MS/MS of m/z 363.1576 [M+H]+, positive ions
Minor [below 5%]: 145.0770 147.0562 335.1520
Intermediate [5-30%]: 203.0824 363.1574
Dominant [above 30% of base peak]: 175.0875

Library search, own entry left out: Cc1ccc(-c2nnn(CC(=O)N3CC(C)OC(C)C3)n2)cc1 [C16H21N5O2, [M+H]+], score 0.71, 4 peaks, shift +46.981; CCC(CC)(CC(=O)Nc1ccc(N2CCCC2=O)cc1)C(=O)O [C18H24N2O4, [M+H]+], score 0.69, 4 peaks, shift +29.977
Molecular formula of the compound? C19H18N6O2
The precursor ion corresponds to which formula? C19H19N6O2+
Major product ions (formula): 203.0824 C11H11N2O2+, 175.0875 C10H11N2O+
What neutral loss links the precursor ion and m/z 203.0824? C8H8N4
Functional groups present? amide; benzene ring; imidazole
Putative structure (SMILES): CCn1c(=O)n(CC(=O)Nc2cccc(-n3ccnn3)c2)c2ccccc21
Instrument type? Bruker timsTOF Pro 2
Collision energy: 20 eV
Collision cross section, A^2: 197.6
